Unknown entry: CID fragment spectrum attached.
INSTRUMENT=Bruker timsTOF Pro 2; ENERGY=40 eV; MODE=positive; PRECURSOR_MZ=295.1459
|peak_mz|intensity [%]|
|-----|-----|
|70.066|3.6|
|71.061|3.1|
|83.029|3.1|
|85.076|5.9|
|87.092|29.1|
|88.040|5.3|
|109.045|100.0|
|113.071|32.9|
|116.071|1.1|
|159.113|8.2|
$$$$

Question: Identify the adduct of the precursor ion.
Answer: [M+H]+
Question: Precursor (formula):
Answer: C15H20FN2O3+
Question: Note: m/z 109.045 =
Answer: C7H6F+
Question: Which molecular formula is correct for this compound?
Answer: C15H19FN2O3
Question: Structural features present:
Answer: amide; carbamate; benzene ring; piperazine; aryl fluoride
Question: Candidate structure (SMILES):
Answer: CCOC(=O)N1CCN(C(=O)Cc2ccccc2F)CC1
